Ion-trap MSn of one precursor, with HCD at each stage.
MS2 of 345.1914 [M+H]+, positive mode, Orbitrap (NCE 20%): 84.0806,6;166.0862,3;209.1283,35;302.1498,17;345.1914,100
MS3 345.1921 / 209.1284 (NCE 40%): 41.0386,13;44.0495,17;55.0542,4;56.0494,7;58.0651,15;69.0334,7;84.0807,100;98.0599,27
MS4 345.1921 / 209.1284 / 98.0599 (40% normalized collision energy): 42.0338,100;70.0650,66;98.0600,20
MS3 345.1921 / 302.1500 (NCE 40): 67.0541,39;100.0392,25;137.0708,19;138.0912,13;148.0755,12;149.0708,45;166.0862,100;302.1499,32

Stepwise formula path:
C18H25N4O3+, minus C7H8N2O gives C11H17N2O2+, minus C6H9NO gives C5H8NO+
C18H25N4O3+, minus C2H5N gives C16H20N3O3+
1. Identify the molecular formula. C18H24N4O3
2. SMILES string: CN1CC(C(=O)N2CCC(COc3ccc(C4CC4)nn3)C2)CC1=O
